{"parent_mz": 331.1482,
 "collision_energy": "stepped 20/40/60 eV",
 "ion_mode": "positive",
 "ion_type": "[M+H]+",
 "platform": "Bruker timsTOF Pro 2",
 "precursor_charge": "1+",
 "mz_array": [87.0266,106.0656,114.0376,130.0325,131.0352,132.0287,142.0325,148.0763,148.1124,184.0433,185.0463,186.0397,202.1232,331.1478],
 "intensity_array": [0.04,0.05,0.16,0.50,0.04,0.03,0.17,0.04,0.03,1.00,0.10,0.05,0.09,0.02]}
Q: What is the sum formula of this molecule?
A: C18H22N2O2S
Q: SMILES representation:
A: Cc1sc(=O)n(CCC(=O)N(CC2CC2)c2ccccc2)c1C
